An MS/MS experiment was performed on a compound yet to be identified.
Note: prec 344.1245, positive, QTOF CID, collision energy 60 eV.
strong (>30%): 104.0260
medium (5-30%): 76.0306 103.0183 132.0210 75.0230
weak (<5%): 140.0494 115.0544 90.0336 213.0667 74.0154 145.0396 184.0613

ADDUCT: [M+H]+
FORMULA: C17H17N3O5
SMILES: O1CCN(C(=O)c2ccc(-c3nc(C4CC4)no3)cc2)CC1C(=O)O
